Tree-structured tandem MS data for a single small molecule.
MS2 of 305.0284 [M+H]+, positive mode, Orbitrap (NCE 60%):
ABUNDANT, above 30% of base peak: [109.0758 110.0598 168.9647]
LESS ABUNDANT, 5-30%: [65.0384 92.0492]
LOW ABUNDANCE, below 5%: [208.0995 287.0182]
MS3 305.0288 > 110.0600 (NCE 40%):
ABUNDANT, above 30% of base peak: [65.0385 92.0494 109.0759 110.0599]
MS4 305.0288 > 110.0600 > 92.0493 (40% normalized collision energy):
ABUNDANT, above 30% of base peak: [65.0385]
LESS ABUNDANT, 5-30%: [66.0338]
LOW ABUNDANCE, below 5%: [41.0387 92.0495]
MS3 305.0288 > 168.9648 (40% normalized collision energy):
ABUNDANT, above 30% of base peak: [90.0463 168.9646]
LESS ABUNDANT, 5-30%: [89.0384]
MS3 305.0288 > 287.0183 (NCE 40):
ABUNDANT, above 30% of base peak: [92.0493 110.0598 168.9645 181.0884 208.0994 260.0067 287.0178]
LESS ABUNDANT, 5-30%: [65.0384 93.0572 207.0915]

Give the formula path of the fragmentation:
C14H14BrN2O+ -(C7H8N2O)-> C7H6Br+
C14H14BrN2O+ -(H2O)-> C14H12BrN2+
Q: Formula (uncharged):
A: C14H13BrN2O
Q: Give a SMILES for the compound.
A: Cc1cccc(NC(=O)Cc2ccc(Br)cc2)n1
